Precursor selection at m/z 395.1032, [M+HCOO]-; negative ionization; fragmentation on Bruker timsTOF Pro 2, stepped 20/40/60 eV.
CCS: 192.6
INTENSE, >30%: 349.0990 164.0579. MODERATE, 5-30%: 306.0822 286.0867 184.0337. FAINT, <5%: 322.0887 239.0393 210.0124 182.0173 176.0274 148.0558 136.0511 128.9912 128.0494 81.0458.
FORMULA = C15H16ClFN6O
PRECURSOR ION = C16H17ClFN6O3-
GROUPS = urea, benzene ring, aryl fluoride, aryl chloride
NAME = 3-[(1R,2S)-2-(4-chloro-3-fluorophenyl)cyclopropyl]-1-[(1-cyclopropyl-1H-1,2,3,4-tetrazol-5-yl)methyl]urea
SMILES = c1(C2CC2NC(=O)NCc2nnnn2C2CC2)ccc(Cl)c(F)c1
